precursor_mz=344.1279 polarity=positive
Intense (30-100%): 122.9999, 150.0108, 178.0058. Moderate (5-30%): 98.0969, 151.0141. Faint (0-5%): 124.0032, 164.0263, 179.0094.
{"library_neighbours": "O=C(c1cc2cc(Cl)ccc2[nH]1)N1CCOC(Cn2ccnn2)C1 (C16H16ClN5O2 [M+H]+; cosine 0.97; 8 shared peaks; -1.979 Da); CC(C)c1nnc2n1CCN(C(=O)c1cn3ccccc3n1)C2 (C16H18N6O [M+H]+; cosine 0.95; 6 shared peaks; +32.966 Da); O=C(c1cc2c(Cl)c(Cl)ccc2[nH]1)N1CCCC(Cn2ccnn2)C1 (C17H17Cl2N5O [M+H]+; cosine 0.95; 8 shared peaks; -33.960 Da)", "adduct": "[M+H]+", "formula": "C17H18ClN5O", "precursor_ion": "C17H19ClN5O+", "smiles": "O=C(c1[nH]c2ccccc2c1Cl)N1CCCC(Cn2ccnn2)C1", "instrument": "Bruker timsTOF Pro 2", "collision_energy": "60 eV", "ccs": "179.2"}
